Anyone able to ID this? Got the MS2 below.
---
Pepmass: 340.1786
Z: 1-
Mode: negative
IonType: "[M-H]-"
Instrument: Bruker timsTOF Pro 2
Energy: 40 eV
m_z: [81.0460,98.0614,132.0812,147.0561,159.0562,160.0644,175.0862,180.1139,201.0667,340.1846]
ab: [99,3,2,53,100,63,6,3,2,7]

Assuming [M-H]-, subtracting the adduct gives 340.1786 + 1.0073 = 341.1859 Da for the neutral.
Of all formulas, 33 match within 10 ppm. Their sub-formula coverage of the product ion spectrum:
C15H24FN5O3 -1.3 ppm, 99%
C18H23N5O2 +2.1 ppm, 100%
C13H24ClN9 +4.6 ppm, 100%
C13H21F2N9 -8.6 ppm, 99%
C16H22F3N5 +9.2 ppm, 100%
C18H23N5O2 and C13H24ClN9 explain the fragments about equally well. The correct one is C18H23N5O2 (+2.1 ppm, RDBE 10).
Product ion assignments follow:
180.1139 C9H14N3O-, loss of C9H8N2O
175.0862 C10H11N2O-, loss of C8H11N3O
159.0562 C9H7N2O-, loss of C9H15N3O
147.0561 C8H7N2O-, loss of C10H15N3O
81.0460 C4H5N2-, loss of C14H17N3O2
Give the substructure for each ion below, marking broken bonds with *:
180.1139 *CC(=O)NCCCn1ccnc1C
175.0862 *CCc1c(C)[nH]c(=O)c(C#N)c1C
159.0562 *Cc1c(C)[nH]c(=O)c(C#N)c1C
147.0561 *c1c(C)[nH]c(=O)c(C#N)c1C
Match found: C18H23N5O2 / Cc1[nH]c(=O)c(C#N)c(C)c1CCC(=O)NCCCn1ccnc1C
